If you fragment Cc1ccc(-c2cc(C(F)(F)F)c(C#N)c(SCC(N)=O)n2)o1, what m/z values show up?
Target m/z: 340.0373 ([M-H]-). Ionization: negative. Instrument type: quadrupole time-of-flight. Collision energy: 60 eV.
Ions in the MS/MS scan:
81.9756 (15), 100.0060 (6), 162.0219 (10), 181.9767 (16), 192.9882 (13), 193.9939 (23, C11H2N2S-), 201.9811 (14), 202.9898 (12, C7H2F3N2S-), 209.0347 (7), 212.9928 (44), 213.9885 (13), 214.0004 (21), 220.0244 (16), 226.9962 (7), 229.0227 (8), 233.0000 (29, C8H4F3N2OS-), 240.9900 (19), 253.0060 (100, C11H4F3N2S-), 260.9951 (7), 280.9995 (11, C12H4F3N2OS-)
Collision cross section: 185.2
